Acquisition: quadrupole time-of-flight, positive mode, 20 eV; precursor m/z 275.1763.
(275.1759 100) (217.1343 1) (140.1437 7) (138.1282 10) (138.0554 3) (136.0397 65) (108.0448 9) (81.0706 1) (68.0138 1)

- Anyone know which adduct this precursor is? [M+H]+
- Neutral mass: 274.1681
- what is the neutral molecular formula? C16H22N2O2
- Formula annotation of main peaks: 140.1437 C9H18N+; 138.1282 C9H16N+; 138.0554 C7H8NO2+; 136.0397 C7H6NO2+; 108.0448 C6H6NO+
- Compound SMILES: O=C(c1conc1C1CC1)N1CCCC2(CCCC2)C1
- Can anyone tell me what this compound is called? 7-(3-cyclopropyl-1,2-oxazole-4-carbonyl)-7-azaspiro[4.5]decane
